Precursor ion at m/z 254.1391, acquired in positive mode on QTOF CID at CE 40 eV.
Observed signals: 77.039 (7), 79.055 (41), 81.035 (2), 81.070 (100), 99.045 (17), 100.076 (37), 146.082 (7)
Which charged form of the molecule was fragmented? [M+H]+. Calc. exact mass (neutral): 253.1314. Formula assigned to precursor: C13H20NO4+. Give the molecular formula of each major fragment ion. 146.082 C6H12NO3+; 100.076 C5H10NO+; 99.045 C5H7O2+; 81.070 C6H9+; 79.055 C6H7+; 77.039 C6H5+. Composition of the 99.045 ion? C5H7O2+. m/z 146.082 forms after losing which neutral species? C7H8O. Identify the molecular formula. C13H19NO4. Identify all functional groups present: carboxylic acid, amide. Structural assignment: O=C(NC1(C(=O)O)CCOCC1)C1CC=CCC1.
